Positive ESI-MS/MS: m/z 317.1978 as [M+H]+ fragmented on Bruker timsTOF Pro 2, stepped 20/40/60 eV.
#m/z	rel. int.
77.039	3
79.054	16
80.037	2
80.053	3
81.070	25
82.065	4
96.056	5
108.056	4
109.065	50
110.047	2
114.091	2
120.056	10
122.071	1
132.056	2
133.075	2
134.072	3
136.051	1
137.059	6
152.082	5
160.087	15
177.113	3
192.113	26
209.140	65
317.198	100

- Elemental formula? C17H24N4O2
- SMILES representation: COC1CC(CNC(=O)C=C2CCCC2)N(c2ccncn2)C1
